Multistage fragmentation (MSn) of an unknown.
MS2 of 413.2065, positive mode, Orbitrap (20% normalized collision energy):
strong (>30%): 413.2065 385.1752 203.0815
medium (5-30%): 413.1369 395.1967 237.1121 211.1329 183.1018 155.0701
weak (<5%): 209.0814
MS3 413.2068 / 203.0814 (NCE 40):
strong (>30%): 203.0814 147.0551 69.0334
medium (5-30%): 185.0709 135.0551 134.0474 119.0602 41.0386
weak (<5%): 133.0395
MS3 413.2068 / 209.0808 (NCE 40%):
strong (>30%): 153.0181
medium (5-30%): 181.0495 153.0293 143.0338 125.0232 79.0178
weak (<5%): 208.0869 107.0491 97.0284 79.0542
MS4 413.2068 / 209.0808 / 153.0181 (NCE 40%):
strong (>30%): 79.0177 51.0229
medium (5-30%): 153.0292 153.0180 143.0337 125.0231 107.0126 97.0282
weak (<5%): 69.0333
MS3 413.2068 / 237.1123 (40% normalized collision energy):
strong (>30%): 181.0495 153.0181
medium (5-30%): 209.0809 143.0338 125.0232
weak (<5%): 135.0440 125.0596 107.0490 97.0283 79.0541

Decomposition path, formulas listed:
C23H29N2O5+, minus C12H18O3 gives C11H11N2O2+
C23H29N2O5+, minus C12H16N2O gives C11H13O4+, minus C4H8 gives C7H5O4+
C23H29N2O5+, minus C10H12N2O gives C13H17O4+
1. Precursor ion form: [M+H]+
2. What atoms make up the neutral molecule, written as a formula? C23H28N2O5
3. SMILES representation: CCOc1cc(C(=O)Nc2cccc(N3CCCC3=O)c2)cc(OCC)c1OCC
